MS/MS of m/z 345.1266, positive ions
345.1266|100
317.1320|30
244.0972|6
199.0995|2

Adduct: [M+H]+
Neutral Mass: 344.1195
Formula: C18H20N2O3S
Precursor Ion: C18H21N2O3S+
Smiles: COc1ccc2nc(C3CC3)cc(C(=O)N3CC[S+]([O-])CC3)c2c1
Instrument: Orbitrap ID-X
Collision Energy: NCE 20
